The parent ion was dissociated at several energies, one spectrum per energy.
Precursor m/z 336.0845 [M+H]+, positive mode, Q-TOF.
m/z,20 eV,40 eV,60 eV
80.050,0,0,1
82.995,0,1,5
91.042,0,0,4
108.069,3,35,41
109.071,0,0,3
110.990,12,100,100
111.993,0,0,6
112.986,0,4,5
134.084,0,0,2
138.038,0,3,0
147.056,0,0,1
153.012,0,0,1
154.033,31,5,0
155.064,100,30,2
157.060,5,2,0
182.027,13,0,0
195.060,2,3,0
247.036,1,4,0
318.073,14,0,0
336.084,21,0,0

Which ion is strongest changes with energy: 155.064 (C7H11N2S+) at the low end, 110.990 (C5H3OS+) at the high end.
Top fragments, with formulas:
318.073 C15H16N3OS2+; 182.027 C8H8NO2S+; 155.064 C7H11N2S+; 154.033 C7H8NOS+; 110.990 C5H3OS+; 108.069 C6H8N2+
Candidate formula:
C15H17N3O2S2
Suggested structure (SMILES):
CSCc1ccnc(NC(=O)C(C)NC(=O)c2cccs2)c1
So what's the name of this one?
N-{4-[(methylsulfanyl)methyl]pyridin-2-yl}-2-[(thiophen-2-yl)formamido]propanamide
